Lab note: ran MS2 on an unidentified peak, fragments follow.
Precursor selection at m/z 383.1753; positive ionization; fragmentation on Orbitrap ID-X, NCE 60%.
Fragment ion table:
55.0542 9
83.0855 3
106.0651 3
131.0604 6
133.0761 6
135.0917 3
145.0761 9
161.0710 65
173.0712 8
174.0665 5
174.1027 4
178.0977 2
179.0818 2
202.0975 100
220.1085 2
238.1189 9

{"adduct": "[M+H]+", "formula": "C17H26N4O4S", "smiles": "C1CCC(S(=O)(=O)NC(=O)c2cnn3c2CC(CNC(C)=O)CC3)CC1"}
